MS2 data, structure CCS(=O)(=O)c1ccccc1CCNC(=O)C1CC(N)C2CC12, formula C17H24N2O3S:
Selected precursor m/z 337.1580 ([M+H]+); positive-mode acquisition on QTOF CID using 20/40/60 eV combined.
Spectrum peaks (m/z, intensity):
77.039, 15; 79.055, 21; 105.071, 5; 107.050, 11; 123.027, 19; 148.077, 9; 151.022, 90; 169.032, 65; 171.029, 4; 197.064, 100; 199.061, 7; 214.090, 14; 240.069, 48; 320.132, 42; 337.158, 66
